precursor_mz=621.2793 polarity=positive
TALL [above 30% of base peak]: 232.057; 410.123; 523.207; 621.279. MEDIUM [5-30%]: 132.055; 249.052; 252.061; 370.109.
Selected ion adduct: [M+H]+
Neutral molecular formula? C33H35F3N6O3
In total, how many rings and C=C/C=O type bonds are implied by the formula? 18
So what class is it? Organoheterocyclic compounds > Benzimidazoles
Give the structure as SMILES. CC(C)CCNC(=O)c1ccc2c(c1)nc(Nc1n[nH]c3ccc(-c4ccccc4OC(F)(F)F)cc13)n2C1CCC(O)CC1
Name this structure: IRAK inhibitor 4
Instrument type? Orbitrap ID-X
Energy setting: NCE 20/45/60 merged
